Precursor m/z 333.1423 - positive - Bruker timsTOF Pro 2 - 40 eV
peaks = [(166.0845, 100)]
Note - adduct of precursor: [M+H]+. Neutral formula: C15H19F3N2O3. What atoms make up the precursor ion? C15H20F3N2O3+. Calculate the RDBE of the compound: 6. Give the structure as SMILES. COc1ccc(O)c(NC(=O)CN2CCC(C(F)(F)F)CC2)c1. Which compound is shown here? N-(2-hydroxy-5-methoxyphenyl)-2-[4-(trifluoromethyl)piperidin-1-yl]acetamide.
